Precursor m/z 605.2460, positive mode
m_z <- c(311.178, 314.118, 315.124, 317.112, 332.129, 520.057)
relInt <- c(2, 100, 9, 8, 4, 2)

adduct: [2M+Na]+
neutral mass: 291.1293
formula: C16H21NO2S
fragments: 314.118 C16H21NNaO2S+
instrument: Bruker timsTOF Pro 2
collision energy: 20 eV
ccs: 246.6
